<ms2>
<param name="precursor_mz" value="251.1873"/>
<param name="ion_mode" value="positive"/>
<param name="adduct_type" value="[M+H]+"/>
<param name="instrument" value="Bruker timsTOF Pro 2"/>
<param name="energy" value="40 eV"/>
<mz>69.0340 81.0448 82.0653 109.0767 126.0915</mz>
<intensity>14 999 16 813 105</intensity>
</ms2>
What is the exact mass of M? 250.1794. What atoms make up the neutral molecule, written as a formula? C13H22N4O. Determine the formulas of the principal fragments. 126.0915 C7H12NO+, 109.0767 C6H9N2+, 81.0448 C4H5N2+. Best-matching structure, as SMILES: CCn1nccc1CNC(C)CN1CCCC1=O.
